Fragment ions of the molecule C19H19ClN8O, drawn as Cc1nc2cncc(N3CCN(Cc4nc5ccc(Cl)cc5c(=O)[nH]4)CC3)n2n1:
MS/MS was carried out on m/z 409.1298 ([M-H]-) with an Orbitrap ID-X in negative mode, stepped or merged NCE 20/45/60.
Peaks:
# LARGE [>30%]
409.130 148.063 192.010
# MEDIUM [5-30%]
121.052 234.044 193.017 248.060 208.028 218.013 224.000 174.078
# SMALL [<5%]
147.068 120.044 41.998 179.002 232.029 220.029 260.060
